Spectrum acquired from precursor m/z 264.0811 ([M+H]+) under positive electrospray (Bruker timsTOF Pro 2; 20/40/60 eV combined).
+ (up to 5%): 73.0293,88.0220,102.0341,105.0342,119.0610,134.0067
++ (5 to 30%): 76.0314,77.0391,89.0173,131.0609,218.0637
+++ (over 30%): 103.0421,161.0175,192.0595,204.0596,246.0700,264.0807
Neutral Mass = 263.0728
Precursor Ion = C12H14N3O2S+
Neutral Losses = H2O (water) to 246.0700; C2H4O2 (acetic acid) to 204.0596
Diagnostic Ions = 77.0391 = phenyl
Formula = C12H13N3O2S
Rdbe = 8
Smiles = CN(CCC(=O)O)c1nnc(-c2ccccc2)s1
